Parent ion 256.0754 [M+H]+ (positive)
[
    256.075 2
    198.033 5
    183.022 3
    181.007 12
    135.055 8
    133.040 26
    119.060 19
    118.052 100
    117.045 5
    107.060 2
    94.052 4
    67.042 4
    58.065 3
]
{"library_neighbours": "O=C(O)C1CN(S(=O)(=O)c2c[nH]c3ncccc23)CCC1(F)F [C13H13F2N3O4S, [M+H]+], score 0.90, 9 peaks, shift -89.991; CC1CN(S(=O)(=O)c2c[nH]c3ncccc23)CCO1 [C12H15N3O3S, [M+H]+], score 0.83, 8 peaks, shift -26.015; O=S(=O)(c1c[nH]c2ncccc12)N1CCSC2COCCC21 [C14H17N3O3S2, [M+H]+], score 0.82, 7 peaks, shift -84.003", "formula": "C10H13N3O3S", "fragments": "181.007 C7H5N2O2S+; 119.060 C7H7N2+; 118.052 C7H6N2+", "groups": "alcohol, sulfonamide, pyridine", "smiles": "CC(O)CNS(=O)(=O)c1c[nH]c2ncccc12", "instrument": "Orbitrap ID-X", "collision_energy": "NCE 45"}
